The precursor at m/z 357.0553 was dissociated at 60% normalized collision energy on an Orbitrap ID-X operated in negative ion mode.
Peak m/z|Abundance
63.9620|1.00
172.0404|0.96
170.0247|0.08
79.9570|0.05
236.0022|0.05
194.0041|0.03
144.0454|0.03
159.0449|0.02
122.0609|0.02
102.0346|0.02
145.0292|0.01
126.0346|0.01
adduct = [M-H]-
formula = C17H14N2O5S
name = Calmagite
smiles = Cc1ccc(O)c(N=Nc2c(O)cc(S(=O)(=O)O)c3ccccc23)c1
